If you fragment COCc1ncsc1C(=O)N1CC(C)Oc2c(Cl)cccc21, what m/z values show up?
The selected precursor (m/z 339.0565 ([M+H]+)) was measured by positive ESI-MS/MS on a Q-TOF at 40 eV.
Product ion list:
[
279.0358 (22)
271.0538 (14)
252.0254 (22)
243.0228 (100)
221.9780 (20)
220.9944 (18)
216.0120 (27)
188.0170 (91)
181.0289 (16)
156.0121 (13)
126.0013 (59)
98.0067 (14)
]
